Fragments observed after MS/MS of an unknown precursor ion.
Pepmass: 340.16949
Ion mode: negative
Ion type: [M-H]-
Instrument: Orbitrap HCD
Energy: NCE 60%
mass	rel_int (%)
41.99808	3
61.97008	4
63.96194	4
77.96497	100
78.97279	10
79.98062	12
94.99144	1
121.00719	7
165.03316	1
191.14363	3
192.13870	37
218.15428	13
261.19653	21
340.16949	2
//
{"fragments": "261.19653 C16H25N2O-, 192.13870 C12H18NO-, 77.96497 NO2S-", "diagnostic_ions": "41.99808 = cyanate", "formula": "C16H27N3O3S", "groups": "amide, sulfonamide, piperazine", "smiles": "CC12CC3CC(C1)CC(C(=O)N1CCN(S(N)(=O)=O)CC1)(C3)C2"}
